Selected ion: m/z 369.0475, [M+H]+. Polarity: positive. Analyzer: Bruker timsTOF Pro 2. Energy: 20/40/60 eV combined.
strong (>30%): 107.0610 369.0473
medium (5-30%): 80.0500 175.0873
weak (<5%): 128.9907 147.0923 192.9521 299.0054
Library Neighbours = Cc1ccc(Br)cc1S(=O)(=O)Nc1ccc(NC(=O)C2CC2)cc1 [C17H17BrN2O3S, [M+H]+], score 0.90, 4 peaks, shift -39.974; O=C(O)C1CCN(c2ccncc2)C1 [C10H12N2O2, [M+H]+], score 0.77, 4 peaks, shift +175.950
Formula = C16H14ClFN2O3S
Precursor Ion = C16H15ClFN2O3S+
Fragments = 128.9907 C6H3ClF+
Rdbe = 10
Smiles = O=C(Nc1ccc(NS(=O)(=O)c2ccc(F)c(Cl)c2)cc1)C1CC1
